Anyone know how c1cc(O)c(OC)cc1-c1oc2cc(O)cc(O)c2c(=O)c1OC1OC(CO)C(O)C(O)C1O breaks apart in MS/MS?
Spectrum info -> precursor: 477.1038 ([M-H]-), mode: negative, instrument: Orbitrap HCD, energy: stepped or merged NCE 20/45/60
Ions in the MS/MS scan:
big peaks: 477.1021 [C22H21O12-], 314.0420 [C16H10O7-], 243.0292, 271.0240 [C14H7O6-]. mid-size peaks: 285.0395 [C15H9O6-], 257.0448 [C14H9O5-], 270.0162 [C14H6O6-], 286.0475 [C15H10O6-], 299.0188 [C15H7O7-], 242.0219, 300.0266 [C15H8O7-]. small peaks: 315.0497 [C16H11O7-], 227.0338, 199.0388.
